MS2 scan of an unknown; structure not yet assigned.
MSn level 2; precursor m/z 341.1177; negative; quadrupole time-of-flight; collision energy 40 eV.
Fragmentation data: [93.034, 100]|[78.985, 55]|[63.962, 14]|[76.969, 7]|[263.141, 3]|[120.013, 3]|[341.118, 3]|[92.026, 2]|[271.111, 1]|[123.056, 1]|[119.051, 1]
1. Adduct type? [M-H]-
2. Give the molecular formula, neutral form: C15H22N2O5S
3. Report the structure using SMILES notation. CS(=O)(=O)N1CCCN(CCOc2cccc(C(=O)O)c2)CC1
